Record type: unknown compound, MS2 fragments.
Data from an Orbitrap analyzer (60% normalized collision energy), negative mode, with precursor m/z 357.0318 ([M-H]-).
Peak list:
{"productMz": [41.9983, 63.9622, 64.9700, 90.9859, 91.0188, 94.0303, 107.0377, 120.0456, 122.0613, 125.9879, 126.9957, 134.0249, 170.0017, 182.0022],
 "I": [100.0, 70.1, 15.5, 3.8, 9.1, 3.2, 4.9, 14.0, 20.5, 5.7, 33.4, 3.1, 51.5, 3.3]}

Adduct [M-H]- -> M = 357.0318 + 1.0073 = 358.0391 Da
formula_candidates=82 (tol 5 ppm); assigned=C14H15ClN2O5S; error=+0.2 ppm; rdbe=8
Diagnostic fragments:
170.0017 C7H5ClNO2-, loss of C7H9NO3S
126.9957 C6H4ClO-, loss of C8H10N2O4S
125.9879 C6H3ClO-, loss of C8H11N2O4S
122.0613 C7H8NO-, loss of C7H6ClNO4S
120.0456 C7H6NO-, loss of C7H8ClNO4S
91.0188 C6H3O-, loss of C8H11ClN2O4S
64.9700 HO2S-, loss of C14H13ClN2O3
63.9622 O2S-, loss of C14H14ClN2O3
41.9983 CNO-, loss of C13H14ClNO4S; cyanate
Fragment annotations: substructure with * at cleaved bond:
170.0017 *N(*)C(=O)c1ccc(Cl)c(O)c1
126.9957 *c1ccc(Cl)c(O)c1
125.9879 *c1ccc(Cl)c(O)c1
91.0188 *c1ccc(*)c(O)c1
Formula C14H15ClN2O5S - structure NC(=O)C1CCS(=O)(=O)C12CN(C(=O)c1ccc(Cl)c(O)c1)C2.
